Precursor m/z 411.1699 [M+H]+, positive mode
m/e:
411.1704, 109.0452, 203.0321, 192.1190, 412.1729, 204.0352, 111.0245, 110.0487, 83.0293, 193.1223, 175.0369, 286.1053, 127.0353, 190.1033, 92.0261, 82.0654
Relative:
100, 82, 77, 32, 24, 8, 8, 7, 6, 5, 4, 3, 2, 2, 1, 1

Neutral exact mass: 410.1617
From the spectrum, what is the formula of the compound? C21H22F4N2O2
Report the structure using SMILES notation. O=C(NC1CCN(Cc2ccccc2F)CC1)c1ccc(OCC(F)(F)F)cc1
Which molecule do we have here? N-{1-[(2-fluorophenyl)methyl]piperidin-4-yl}-4-(2,2,2-trifluoroethoxy)benzamide
Instrument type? Bruker timsTOF Pro 2
Which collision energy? 20/40/60 eV combined
Collision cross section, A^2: 199.1
